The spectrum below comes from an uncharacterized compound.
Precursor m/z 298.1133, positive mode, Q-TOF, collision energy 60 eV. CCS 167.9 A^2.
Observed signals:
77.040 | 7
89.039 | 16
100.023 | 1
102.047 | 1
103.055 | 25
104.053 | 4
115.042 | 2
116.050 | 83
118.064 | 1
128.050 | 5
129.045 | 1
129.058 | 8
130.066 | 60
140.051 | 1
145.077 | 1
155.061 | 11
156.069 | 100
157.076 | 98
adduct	[M+H]+
neutral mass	297.1048
precursor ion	C15H16N5S+
fragments	157.076 C10H9N2+, 156.069 C10H8N2+, 155.061 C10H7N2+, 128.050 C9H6N+, 89.039 C7H5+, 77.040 C6H5+
diagnostic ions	77.040 = phenyl
formula	C15H15N5S
rdbe	11
groups	benzene ring; imidazole
smiles	c1ccc(-c2ncc[nH]2)c(CNc2nc(C3CC3)ns2)c1
